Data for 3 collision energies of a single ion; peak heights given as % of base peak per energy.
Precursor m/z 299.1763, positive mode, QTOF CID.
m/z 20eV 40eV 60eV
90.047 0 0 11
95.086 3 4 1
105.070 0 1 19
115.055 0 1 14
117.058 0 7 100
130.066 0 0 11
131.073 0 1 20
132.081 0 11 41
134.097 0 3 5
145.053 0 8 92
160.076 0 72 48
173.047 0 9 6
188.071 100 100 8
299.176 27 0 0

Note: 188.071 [C11H10NO2+] is the top peak at low CE, replaced by 117.058 [C8H7N+] once the energy is high.
What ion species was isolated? [M+H]+
Main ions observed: 188.071 C11H10NO2+; 160.076 C10H10NO+; 145.053 C9H7NO+; 132.081 C9H10N+; 131.073 C9H9N+; 130.066 C9H8N+; 117.058 C8H7N+; 115.055 C9H7+
Based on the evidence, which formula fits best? C18H22N2O2
In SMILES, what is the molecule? O=C1Nc2cc(C(=O)NCC3(C4CC4)CC3)ccc2C1(C)C
